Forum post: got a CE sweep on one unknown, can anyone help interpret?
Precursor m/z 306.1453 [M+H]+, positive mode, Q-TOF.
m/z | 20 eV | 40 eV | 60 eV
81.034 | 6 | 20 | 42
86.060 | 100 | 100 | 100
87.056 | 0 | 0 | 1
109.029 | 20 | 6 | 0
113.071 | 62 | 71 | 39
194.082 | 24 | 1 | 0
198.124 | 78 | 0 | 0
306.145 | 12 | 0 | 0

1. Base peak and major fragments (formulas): 198.124 C9H16N3O2+; 194.082 C10H12NO3+; 113.071 C5H9N2O+; 109.029 C6H5O2+; 86.060 C4H8NO+; 81.034 C5H5O+
2. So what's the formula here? C15H19N3O4
3. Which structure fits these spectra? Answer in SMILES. CC(C)c1nnc(C2COCCN2C(=O)Cc2ccoc2)o1
4. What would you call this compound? 2-(furan-3-yl)-1-{3-[5-(propan-2-yl)-1,3,4-oxadiazol-2-yl]morpholin-4-yl}ethan-1-one
